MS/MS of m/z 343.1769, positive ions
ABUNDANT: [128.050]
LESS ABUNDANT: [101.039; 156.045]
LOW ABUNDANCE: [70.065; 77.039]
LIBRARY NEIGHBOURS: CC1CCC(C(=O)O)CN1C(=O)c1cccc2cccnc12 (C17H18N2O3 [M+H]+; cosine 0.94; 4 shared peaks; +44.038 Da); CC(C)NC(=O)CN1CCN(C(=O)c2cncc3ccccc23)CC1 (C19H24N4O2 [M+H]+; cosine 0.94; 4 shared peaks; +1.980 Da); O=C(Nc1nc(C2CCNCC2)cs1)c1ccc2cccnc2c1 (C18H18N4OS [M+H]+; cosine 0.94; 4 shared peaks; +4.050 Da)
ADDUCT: [M+H]+
FORMULA: C18H22N4O3
SMILES: CN(CC(N)=O)CC1CN(C(=O)c2cncc3ccccc23)CCO1
INSTRUMENT: Bruker timsTOF Pro 2
COLLISION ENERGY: 60 eV
CCS: 177.5
